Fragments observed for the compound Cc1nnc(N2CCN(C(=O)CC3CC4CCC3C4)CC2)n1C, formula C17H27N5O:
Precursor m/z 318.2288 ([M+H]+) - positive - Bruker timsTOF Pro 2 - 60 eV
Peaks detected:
S (over 30%):
113.0830 [C4H9N4+] / 125.0829 [C5H9N4+] / 139.0984 [C6H11N4+] / 182.1405 [C8H16N5+]
M (5 to 30%):
67.0551 [C5H7+] / 70.0661 [C4H8N+] / 83.0614 [C4H7N2+] / 95.0863 [C7H11+] / 96.0564 [C4H6N3+] / 109.1019 [C8H13+] / 152.0938 [C6H10N5+] / 180.1258 [C8H14N5+]
